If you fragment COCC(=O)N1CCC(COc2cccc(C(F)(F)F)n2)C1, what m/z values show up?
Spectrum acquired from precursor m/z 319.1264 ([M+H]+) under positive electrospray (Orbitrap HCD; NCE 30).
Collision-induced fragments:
42.034:3[C2H4N+] 44.049:18[C2H6N+] 45.033:39[C2H5O+] 67.054:6[C5H7+] 70.065:7[C4H8N+] 82.065:10[C5H8N+] 84.081:32[C5H10N+] 96.081:77[C6H10N+] 98.096:100[C6H12N+] 102.055:65[C4H8NO2+] 124.076:8[C7H10NO+] 128.107:60[C7H14NO+] 156.102:65[C8H14NO2+] 164.032:8[C6H5F3NO+] 180.984:15 204.027:10 259.105:18[C12H14F3N2O+] 319.127:44[C14H18F3N2O3+]
